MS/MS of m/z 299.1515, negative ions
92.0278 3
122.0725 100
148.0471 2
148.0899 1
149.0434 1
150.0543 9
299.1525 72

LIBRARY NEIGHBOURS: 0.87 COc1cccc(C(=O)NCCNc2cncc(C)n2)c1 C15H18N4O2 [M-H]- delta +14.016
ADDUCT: [M-H]-
FORMULA: C16H20N4O2
NAME: N-{2-[(3,6-dimethylpyrazin-2-yl)amino]ethyl}-4-methoxybenzamide
SMILES: COc1ccc(C(=O)NCCNc2nc(C)cnc2C)cc1
INSTRUMENT: Bruker timsTOF Pro 2
COLLISION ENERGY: 20/40/60 eV combined
CCS: 178.9
